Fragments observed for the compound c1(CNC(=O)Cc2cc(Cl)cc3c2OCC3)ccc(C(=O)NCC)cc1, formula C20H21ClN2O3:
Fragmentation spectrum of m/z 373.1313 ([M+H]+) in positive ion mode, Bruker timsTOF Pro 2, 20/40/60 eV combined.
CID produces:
106.066 999 C7H8N+
162.092 457 C10H12NO+
150.092 86 C9H12NO+
94.065 25 C6H8N+
167.026 24 C9H8ClO+
77.039 21 C6H5+
Ion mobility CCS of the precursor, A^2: 196.1
